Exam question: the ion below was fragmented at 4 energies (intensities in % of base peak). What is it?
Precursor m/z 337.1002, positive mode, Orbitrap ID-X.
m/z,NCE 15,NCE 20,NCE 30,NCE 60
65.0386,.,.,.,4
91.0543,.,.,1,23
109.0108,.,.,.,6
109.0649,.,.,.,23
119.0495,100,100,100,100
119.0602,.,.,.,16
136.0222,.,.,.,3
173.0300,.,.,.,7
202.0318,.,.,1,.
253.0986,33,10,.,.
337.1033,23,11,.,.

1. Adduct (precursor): [M+H]+
2. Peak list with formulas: 119.0602 C7H7N2+; 119.0495 C8H7O+; 91.0543 C7H7+
3. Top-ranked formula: C19H16N2O2S
4. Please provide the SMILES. Cc1cccc(C(=O)N2N=C(c3ccco3)CC2c2cccs2)c1
